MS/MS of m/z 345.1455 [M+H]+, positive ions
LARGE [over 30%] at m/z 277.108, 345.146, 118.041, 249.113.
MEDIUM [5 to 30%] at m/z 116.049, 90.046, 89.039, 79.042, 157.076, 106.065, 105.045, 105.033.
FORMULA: C19H16N6O
PRECURSOR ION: C19H17N6O+
FRAGMENTS: 277.108 C16H13N4O+, 249.113 C15H13N4+, 157.076 C10H9N2+, 118.041 C8H6O+, 116.049 C8H6N+, 90.046 C7H6+, 89.039 C7H5+, 79.042 C5H5N+
DIAGNOSTIC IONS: 105.033 = benzoyl
SMILES: c1cc(Cn2cccn2)ccc1C(=O)Nc1cc(-c2ccncc2)[nH]n1
NAME: 4-[(1H-pyrazol-1-yl)methyl]-N-[3-(pyridin-4-yl)-1H-pyrazol-5-yl]benzamide
INSTRUMENT: Orbitrap ID-X
COLLISION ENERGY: stepped or merged NCE 20/30/60
